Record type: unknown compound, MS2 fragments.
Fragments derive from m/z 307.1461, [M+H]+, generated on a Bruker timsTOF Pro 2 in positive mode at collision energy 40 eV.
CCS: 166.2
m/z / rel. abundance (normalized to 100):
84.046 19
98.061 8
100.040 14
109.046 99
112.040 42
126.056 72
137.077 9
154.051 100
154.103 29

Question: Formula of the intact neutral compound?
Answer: C16H19FN2O3
Question: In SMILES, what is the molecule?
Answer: C(CCc1cccc(F)c1)NC(=O)CCN1C(=O)CCC1=O
